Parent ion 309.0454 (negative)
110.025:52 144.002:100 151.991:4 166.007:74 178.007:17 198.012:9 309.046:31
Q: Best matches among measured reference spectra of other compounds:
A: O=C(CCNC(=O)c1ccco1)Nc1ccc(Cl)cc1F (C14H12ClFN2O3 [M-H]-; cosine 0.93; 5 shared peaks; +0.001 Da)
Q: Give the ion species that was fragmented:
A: [M-H]-
Q: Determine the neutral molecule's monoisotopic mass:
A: 310.0520
Q: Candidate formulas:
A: C7H11F5N4O2S (+1.3 ppm), C11H13ClF2N2O4 (-1.7 ppm), C14H12ClFN2O3 (+2.0 ppm), C13H12FN2O4P (+2.6 ppm), C14H15Cl2F3 (+7.7 ppm); 83 CHNOPSFCl formulas within 10 ppm
Q: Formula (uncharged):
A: C14H12ClFN2O3
Q: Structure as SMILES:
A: O=C(CCNC(=O)c1ccco1)Nc1cccc(Cl)c1F
Q: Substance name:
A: N-(3-chloro-2-fluorophenyl)-3-[(furan-2-yl)formamido]propanamide
Q: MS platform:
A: Bruker timsTOF Pro 2
Q: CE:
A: stepped 20/40/60 eV
Q: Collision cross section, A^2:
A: 166.9
